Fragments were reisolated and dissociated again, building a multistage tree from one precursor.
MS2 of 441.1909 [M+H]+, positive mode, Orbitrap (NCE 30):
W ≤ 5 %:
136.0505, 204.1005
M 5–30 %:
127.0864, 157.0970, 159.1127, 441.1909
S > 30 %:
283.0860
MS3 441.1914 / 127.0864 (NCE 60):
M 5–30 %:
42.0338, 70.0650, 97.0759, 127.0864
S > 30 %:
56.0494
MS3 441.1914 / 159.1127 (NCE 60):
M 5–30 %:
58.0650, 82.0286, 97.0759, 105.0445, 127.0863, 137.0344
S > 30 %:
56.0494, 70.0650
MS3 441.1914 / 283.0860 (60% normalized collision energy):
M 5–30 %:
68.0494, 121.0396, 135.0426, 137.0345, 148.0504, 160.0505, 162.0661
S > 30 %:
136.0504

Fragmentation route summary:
C18H29N6O5S+, minus C12H18N4O4S gives C6H11N2O+
C18H29N6O5S+, minus C11H14N4O3S gives C7H15N2O2+
C18H29N6O5S+, minus C7H14N2O2 gives C11H15N4O3S+
formula: C18H28N6O5S
smiles: COCCN1CCN(C(=O)Nc2ccc(N3CCN(S(C)(=O)=O)CC3)nc2)CC1=O
